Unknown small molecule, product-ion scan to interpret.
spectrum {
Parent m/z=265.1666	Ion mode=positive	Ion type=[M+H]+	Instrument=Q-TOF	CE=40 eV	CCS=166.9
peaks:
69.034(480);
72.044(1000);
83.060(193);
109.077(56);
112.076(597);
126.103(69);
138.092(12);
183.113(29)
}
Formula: C13H20N4O2
Groups: amide; lactam; pyrazole
Smiles: Cc1cnn(CCNC(=O)C2CC(C)CC(=O)N2)c1
